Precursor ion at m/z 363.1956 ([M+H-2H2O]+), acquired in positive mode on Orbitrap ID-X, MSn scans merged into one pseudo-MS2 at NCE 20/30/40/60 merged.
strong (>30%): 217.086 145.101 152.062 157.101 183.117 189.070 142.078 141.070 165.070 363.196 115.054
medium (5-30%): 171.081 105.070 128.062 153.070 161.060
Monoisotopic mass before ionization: 398.2093
Precursor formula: C24H27O3+
Assign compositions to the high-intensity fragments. 217.086 C13H13O3+; 189.070 C15H9+; 183.117 C14H15+; 157.101 C12H13+; 152.062 C12H8+; 145.101 C11H13+; 142.078 C11H10+; 141.070 C11H9+
The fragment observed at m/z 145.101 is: C11H13+
Loss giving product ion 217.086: C11H14
Which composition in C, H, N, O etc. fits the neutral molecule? C24H30O5
Calc. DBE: 10
Is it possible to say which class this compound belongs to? Fatty alcohols
Substructures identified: carboxylic acid; alcohol; benzene ring; alkyne
Proper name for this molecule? beraprost
Report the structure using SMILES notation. CC#CCC(C)C(O)C=CC1C(O)CC2Oc3c(CCCC(=O)O)cccc3C21
